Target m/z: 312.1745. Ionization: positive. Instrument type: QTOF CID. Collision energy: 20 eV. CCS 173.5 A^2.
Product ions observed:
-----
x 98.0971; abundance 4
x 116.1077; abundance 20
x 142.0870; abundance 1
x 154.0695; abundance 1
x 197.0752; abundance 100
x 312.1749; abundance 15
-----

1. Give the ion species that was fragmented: [M+H]+
2. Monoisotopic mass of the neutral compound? 311.1667
3. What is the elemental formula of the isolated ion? C15H26N3O2S+
4. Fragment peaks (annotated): 197.0752 C9H13N2OS+; 116.1077 C6H14NO+; 98.0971 C6H12N+
5. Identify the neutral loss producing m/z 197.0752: C6H13NO
6. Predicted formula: C15H25N3O2S
7. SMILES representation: CC(C)c1nc(CCNC(=O)N2CCCC(C)(O)C2)cs1
8. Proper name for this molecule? 3-hydroxy-3-methyl-N-{2-[2-(propan-2-yl)-1,3-thiazol-4-yl]ethyl}piperidine-1-carboxamide
